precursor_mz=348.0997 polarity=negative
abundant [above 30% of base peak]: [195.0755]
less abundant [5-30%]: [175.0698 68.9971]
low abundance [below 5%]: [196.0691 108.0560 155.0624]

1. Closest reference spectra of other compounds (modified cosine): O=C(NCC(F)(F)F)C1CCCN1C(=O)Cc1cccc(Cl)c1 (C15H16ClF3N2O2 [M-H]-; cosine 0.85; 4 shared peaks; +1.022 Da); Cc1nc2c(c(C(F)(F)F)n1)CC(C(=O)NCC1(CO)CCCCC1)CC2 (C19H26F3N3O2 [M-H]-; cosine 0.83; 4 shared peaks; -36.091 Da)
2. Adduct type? [M-H]-
3. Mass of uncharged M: 349.1072
4. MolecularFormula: C14H18F3N3O2S
5. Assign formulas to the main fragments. 195.0755 C7H10F3N2O-
6. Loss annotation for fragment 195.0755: C7H7NOS
7. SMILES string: CCc1nc(CC(=O)N2CCCC2C(=O)NCC(F)(F)F)cs1
8. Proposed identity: 1-[2-(2-ethyl-1,3-thiazol-4-yl)acetyl]-N-(2,2,2-trifluoroethyl)pyrrolidine-2-carboxamide
9. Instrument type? Bruker timsTOF Pro 2
10. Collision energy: 40 eV
11. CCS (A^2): 179.5
